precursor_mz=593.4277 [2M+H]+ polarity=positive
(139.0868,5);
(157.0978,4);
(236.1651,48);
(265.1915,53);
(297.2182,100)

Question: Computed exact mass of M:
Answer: 296.2100
Question: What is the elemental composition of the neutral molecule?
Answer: C16H28N2O3
Question: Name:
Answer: N-{[1-(2-methoxyethyl)cyclopentyl]methyl}-3-methyl-6-oxopiperidine-3-carboxamide
Question: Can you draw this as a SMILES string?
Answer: COCCC1(CNC(=O)C2(C)CCC(=O)NC2)CCCC1
Question: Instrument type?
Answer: Bruker timsTOF Pro 2
Question: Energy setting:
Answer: 40 eV
Question: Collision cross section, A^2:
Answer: 244.8
